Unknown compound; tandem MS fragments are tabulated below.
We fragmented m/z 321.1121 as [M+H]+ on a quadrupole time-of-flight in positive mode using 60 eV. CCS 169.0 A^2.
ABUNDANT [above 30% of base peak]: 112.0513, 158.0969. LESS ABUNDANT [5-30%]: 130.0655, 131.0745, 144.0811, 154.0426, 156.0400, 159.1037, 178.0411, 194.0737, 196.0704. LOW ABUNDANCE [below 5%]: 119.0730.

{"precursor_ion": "C15H18ClN4O2+", "fragments": "194.0737 C11H13ClN+; 158.0969 C11H12N+; 154.0426 C8H9ClN+; 144.0811 C10H10N+; 112.0513 C4H6N3O+", "formula": "C15H17ClN4O2", "rdbe": "9", "smiles": "Cc1ccc(Cl)c2c1CCCN2C(=O)Cn1ncn(C)c1=O"}
